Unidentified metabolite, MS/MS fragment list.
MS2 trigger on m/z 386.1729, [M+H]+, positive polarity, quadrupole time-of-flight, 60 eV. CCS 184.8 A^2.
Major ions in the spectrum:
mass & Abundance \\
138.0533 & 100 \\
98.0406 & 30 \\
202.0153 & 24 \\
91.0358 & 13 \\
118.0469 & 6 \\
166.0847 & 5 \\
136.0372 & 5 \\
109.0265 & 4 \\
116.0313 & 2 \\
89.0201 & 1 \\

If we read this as [M+H]+, the neutral should be 386.1729 - 1.0073 = 385.1656 Da.
Got 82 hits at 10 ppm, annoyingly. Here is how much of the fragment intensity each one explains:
C10H24FN9O4S +0.1 ppm, 98%
C18H20FN7O2 -1.6 ppm, 100%
C13H20F5N7O +1.8 ppm, 100%
C15H26F3N3O3S +2.4 ppm, 100%
The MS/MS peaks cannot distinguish C15H26F3N3O3S from C18H20FN7O2. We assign C15H26F3N3O3S (+2.4 ppm error, RDBE 3).
Sub-formulas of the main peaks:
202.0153 C5H7F3NO2S+, loss of C10H20N2O
138.0533 C5H7F3N+, loss of C10H20N2O3S
136.0372 C5H5F3N+, loss of C10H22N2O3S
118.0469 C5H6F2N+, loss of C10H21FN2O3S
109.0265 C4H4F3+, loss of C11H23N3O3S
91.0358 C4H5F2+, loss of C11H22FN3O3S
In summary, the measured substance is CN(C)S(=O)(=O)C1CN(C(=O)NC2CCCCCC2)CC1C(F)(F)F, of composition C15H26F3N3O3S.
